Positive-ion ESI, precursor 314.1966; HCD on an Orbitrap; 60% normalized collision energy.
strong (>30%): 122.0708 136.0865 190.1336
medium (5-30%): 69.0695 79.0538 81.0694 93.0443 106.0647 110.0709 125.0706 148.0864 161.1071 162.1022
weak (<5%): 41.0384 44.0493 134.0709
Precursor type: [M+H]+. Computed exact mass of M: 313.1903. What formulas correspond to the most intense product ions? 190.1336 C11H16N3+, 162.1022 C9H12N3+, 148.0864 C8H10N3+, 136.0865 C7H10N3+, 122.0708 C6H8N3+, 110.0709 C5H8N3+, 81.0694 C6H9+, 69.0695 C5H9+. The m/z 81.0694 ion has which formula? C6H9+. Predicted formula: C17H23N5O. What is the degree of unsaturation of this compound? 9. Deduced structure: C1(COc2ncnc(C)c2C)CCN(c2cc(C)ncn2)CC1.
